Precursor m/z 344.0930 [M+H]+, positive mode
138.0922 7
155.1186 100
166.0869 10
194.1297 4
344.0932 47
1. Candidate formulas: C15H19Cl2N3O2 (+0.8 ppm), C12H18N5O3PS (-3.1 ppm), C13H18ClN5O2S (-3.6 ppm); 88 CHNOPSFCl formulas within 10 ppm
2. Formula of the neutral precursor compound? C15H19Cl2N3O2
3. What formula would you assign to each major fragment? 166.0869 C9H12NO2+, 155.1186 C8H15N2O+, 138.0922 C8H12NO+
4. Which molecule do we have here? 1-{1-[(2,5-dichlorophenyl)carbamoyl]ethyl}piperidine-3-carboxamide
5. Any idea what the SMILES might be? CC(C(=O)Nc1cc(Cl)ccc1Cl)N1CCCC(C(N)=O)C1
6. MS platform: Bruker timsTOF Pro 2
7. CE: 20 eV
8. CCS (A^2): 181.6
